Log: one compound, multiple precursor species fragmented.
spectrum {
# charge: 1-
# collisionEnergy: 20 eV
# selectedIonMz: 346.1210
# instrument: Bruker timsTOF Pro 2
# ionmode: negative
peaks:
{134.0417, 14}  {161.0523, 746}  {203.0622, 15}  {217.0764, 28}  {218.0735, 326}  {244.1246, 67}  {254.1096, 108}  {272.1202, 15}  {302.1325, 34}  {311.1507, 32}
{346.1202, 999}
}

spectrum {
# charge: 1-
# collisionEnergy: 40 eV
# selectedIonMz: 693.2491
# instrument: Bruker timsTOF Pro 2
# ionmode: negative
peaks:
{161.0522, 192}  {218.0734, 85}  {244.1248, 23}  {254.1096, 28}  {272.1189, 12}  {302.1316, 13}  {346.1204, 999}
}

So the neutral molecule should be 347.1283 from 346.1210 as [M-H]-, 347.1282 from 693.2491 as [2M-H]-.
Write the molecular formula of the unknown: C17H18FN3O4. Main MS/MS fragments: from the [M-H]- precursor, 302.1325 C16H17FN3O2-, 254.1096 C15H13FN3-, 244.1246 C14H15FN3-, 218.0735 C11H9FN3O-, 161.0523 C9H6FN2-. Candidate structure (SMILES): O=C(O)CN(C(=O)c1ccn(-c2ccc(F)cc2)n1)C1CCOCC1.
